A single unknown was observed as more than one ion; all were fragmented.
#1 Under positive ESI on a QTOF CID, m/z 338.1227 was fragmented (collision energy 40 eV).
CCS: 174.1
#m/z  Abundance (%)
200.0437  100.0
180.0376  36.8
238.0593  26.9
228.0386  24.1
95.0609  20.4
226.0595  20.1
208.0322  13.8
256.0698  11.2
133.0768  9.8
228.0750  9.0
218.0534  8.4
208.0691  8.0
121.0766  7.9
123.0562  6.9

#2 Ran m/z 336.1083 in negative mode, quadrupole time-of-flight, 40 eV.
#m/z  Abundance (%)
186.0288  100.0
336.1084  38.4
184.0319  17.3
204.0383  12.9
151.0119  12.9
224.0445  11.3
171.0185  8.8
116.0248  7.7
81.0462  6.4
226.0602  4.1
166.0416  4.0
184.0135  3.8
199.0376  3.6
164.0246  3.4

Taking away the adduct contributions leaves 337.1154 from 338.1227 as [M+H]+, 337.1156 from 336.1083 as [M-H]-.
1. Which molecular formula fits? C15H14F3N5O
2. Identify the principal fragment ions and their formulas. from the [M+H]+ precursor, 238.0593 C11H7F3N3+; 228.0386 C9H5F3N3O+; 226.0595 C10H7F3N3+; 200.0437 C8H5F3N3+; 95.0609 C5H7N2+
3. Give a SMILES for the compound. Cn1cc(C2OCCC2Nc2nc(C(F)(F)F)ccc2C#N)cn1
